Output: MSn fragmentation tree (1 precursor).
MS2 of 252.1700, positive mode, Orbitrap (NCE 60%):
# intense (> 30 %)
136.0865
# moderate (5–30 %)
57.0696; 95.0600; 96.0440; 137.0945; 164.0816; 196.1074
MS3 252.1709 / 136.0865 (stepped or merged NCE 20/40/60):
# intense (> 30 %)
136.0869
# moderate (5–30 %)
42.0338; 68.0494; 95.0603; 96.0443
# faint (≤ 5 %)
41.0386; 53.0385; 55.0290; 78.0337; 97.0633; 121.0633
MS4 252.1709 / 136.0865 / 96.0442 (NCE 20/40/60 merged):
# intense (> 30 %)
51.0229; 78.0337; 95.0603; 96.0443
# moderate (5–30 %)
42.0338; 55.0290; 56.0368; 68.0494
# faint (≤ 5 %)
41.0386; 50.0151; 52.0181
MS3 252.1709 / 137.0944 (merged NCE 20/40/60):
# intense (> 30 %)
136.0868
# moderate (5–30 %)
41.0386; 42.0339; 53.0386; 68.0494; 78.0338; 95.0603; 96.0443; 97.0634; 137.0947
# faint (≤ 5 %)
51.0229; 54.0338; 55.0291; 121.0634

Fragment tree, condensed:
C13H22N3O2+, minus C6H12O2 gives C7H10N3+
C13H22N3O2+, minus C6H11O2 gives C7H11N3+
Q: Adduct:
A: [M+H]+
Q: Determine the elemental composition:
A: C13H21N3O2
Q: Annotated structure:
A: c12nnc(CC(C)(C)C)n1CC(C(=O)OC)CC2
